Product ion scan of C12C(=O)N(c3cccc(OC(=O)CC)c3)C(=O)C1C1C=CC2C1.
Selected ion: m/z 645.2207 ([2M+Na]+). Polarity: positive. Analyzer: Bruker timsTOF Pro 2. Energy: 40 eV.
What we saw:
BIG PEAKS [> 30 %] | 268.0555 [C13H11NNaO4+] 268.0593 [C15H10NO4+] 334.1004
MID-SIZE PEAKS [5–30 %] | 168.0566
